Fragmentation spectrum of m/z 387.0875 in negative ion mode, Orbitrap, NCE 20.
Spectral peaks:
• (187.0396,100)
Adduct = [M-H]-
Candidate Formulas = C23H16O6 (+0.2 ppm), C16H19ClF2N4OS (+3.0 ppm), C14H21ClF3N2O3P (+4.5 ppm); 90 CHNOPSFCl formulas within 5 ppm
Formula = C23H16O6
Fragments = 187.0396 C11H7O3-
Rdbe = 16
Class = Naphthalenes / Naphthalenecarboxylic acids and derivatives
Smiles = O=C(O)c1cc2ccccc2c(Cc2c(O)c(C(=O)O)cc3ccccc23)c1O
Name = Pamoic acid
